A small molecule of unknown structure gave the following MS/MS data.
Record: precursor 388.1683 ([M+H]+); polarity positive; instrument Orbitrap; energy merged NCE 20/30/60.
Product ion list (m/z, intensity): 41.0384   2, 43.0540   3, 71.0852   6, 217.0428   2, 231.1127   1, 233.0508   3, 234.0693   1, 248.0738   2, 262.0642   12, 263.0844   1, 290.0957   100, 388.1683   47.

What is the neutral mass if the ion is [M+H]+? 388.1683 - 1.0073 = 387.1610 Da.
Taking C20H25N3O3S from the 48 candidates at 5 ppm (-1.7 ppm error, RDBE 10).
Proposed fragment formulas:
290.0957 C14H16N3O2S+, loss of C6H10O
262.0642 C12H12N3O2S+, loss of C8H14O
71.0852 C5H11+, loss of C15H15N3O3S
43.0540 C3H7+, loss of C17H19N3O3S
Bond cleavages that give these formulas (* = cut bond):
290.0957 *Nc1nc(-c2ccc3c(c2)N(CC)C(=O)CO3)c(C)s1
262.0642 *Nc1nc(-c2ccc3c(c2)N(*)C(=O)CO3)c(C)s1
71.0852 *C(CC)CC
Note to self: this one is CCC(CC)C(=O)Nc1nc(-c2ccc3c(c2)N(CC)C(=O)CO3)c(C)s1, C20H25N3O3S.
